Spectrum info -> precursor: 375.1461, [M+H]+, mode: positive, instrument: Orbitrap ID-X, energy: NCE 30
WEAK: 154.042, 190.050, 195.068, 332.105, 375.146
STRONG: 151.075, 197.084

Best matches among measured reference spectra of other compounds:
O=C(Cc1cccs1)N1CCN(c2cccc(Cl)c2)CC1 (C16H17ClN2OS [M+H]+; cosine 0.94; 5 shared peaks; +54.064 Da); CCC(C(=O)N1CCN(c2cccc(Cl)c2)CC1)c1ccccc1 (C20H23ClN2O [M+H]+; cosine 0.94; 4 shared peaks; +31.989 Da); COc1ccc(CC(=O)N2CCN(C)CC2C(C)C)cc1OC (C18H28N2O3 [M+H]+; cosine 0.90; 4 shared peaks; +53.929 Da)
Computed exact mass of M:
374.1397
Q: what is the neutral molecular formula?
C20H23ClN2O3
Which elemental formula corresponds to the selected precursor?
C20H24ClN2O3+
Peak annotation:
197.084 C10H14ClN2+; 151.075 C9H11O2+
Annotation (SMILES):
COc1ccc(CC(=O)N2CCN(c3ccc(Cl)cc3)CC2)cc1OC
